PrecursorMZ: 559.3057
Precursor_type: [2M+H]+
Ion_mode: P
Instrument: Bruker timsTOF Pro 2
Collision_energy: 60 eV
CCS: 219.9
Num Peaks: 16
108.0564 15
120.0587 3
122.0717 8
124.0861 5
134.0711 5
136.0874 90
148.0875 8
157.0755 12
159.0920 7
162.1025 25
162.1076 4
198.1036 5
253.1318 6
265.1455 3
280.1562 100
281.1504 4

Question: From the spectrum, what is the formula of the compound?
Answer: C16H17N5
Question: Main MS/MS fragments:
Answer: 280.1562 C16H18N5+; 162.1025 C9H12N3+; 159.0920 C10H11N2+; 157.0755 C10H9N2+; 148.0875 C8H10N3+; 136.0874 C7H10N3+; 122.0717 C6H8N3+; 108.0564 C5H6N3+
Question: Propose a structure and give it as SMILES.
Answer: N#Cc1ccc(N2CCCN(c3cccnn3)CC2)cc1
